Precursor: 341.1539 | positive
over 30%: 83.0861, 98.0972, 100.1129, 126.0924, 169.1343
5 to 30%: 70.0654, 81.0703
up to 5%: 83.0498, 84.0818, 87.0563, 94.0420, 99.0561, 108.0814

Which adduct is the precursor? [M+H]+
Identify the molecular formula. C16H24N2O4S
Which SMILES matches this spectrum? CC1CCCCN1C(=O)NCCOc1ccc(S(C)(=O)=O)cc1
MS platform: Bruker timsTOF Pro 2
Energy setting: 40 eV
CCS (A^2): 189.2
